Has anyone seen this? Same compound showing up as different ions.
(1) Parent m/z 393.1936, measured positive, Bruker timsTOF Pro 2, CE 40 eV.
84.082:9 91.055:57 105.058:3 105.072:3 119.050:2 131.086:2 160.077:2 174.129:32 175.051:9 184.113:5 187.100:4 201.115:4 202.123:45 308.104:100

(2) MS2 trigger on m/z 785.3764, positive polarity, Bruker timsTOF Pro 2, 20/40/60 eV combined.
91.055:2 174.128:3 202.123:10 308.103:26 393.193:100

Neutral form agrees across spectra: 392.1863 from 393.1936 as [M+H]+; 392.1846 from 785.3764 as [2M+H]+.
formula: C22H24N4O3
fragments: from the [2M+H]+ precursor, 393.193 C22H25N4O3+; 308.103 C17H14N3O3+; 202.123 C13H16NO+
smiles: Cc1cc(C(=O)NCc2ccc(C(=O)N3CCCCC3)cc2)c2c(C)noc2n1
